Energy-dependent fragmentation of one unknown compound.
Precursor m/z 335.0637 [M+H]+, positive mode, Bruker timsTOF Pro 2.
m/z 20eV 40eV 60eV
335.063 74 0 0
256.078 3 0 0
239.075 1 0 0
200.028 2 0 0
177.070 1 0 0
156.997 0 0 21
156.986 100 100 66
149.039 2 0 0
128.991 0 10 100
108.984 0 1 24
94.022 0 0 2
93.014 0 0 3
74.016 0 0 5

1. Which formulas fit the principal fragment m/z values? 128.991 C6H3ClF+, 108.984 C6H2Cl+
2. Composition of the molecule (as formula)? C13H16ClFN2O3S
3. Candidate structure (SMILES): CC1CN(C(=O)c2cccc(Cl)c2F)CCN1S(C)(=O)=O
4. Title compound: (2S)-4-(3-chloro-2-fluorobenzoyl)-1-methanesulfonyl-2-methylpiperazine
